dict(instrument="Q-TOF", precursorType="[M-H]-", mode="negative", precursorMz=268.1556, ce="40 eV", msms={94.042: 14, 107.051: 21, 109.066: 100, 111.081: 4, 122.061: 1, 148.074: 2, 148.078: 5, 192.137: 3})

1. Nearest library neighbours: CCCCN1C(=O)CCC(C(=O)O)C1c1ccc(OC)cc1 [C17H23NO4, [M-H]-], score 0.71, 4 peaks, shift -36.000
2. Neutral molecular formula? C14H23NO4
3. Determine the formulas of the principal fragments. 148.078 C9H10NO-; 111.081 C7H11O-; 109.066 C7H9O-; 107.051 C7H7O-; 94.042 C6H6O-
4. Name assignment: 1-(2,4-dimethylpent-4-enoyl)-3-(methoxymethyl)pyrrolidine-3-carboxylic acid
5. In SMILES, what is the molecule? C=C(C)CC(C)C(=O)N1CCC(COC)(C(=O)O)C1
